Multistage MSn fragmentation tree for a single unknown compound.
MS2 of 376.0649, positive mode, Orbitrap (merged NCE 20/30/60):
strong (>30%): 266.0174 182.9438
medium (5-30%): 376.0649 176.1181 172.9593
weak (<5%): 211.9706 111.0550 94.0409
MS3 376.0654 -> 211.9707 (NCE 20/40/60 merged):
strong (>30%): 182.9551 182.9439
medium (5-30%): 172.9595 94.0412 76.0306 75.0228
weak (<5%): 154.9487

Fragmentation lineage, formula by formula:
C17H19BrN3O2+ -(C9H12N2O)-> C8H7BrNO+
Question: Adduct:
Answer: [M+H]+
Question: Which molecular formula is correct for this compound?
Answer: C17H18BrN3O2
Question: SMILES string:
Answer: Cc1ccc(OCC2CCN(C(=O)c3cccc(Br)c3)C2)nn1
Question: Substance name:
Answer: 3-{[1-(3-bromobenzoyl)pyrrolidin-3-yl]methoxy}-6-methylpyridazine
